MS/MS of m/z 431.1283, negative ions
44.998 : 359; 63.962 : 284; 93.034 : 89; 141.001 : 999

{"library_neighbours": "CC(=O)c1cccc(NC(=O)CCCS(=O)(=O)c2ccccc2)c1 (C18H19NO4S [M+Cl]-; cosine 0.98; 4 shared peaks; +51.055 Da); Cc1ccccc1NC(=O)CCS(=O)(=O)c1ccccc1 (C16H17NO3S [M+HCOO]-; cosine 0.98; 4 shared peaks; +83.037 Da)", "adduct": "[M+HCOO]-", "candidate_formulas": "C20H22N2O4S (+0.2 ppm), C20H20ClFN4O (-2.3 ppm), C14H28Cl2N4O2S (-2.3 ppm), C12H22Cl2F2N8 (-3.0 ppm); 72 CHNOPSFCl formulas within 5 ppm", "formula": "C20H22N2O4S", "precursor_ion": "C21H23N2O6S-", "fragments": "141.001 C6H5O2S-, 63.962 O2S-", "name": "N1,N1-dimethyl-N3-[(1r,3r)-3-(benzenesulfonyl)cyclobutyl]benzene-1,3-dicarboxamide", "smiles": "CN(C)C(=O)c1cccc(C(=O)NC2CC(S(=O)(=O)c3ccccc3)C2)c1", "instrument": "Orbitrap ID-X", "collision_energy": "NCE 60"}
